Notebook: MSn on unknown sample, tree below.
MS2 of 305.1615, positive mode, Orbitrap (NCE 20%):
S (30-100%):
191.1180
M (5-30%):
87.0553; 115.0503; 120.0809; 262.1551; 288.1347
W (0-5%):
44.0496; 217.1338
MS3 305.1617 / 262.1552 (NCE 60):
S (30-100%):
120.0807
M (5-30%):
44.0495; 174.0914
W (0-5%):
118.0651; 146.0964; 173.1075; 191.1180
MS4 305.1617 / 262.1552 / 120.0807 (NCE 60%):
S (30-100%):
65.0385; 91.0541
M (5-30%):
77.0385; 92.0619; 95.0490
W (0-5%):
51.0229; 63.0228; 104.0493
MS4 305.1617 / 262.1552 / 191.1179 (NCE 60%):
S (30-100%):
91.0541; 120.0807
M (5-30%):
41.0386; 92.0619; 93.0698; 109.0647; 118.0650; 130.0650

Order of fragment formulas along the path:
C15H21N4O3+, minus CHNO gives C14H20N3O2+, minus C6H10N2O2 gives C8H10N+
C15H21N4O3+, minus CHNO gives C14H20N3O2+, minus C3H5NO gives C11H15N2O+
1. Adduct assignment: [M+H]+
2. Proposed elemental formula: C15H20N4O3
3. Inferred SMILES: Cc1ccc(N2CCC(NC(=O)C(C)NC(N)=O)C2=O)cc1
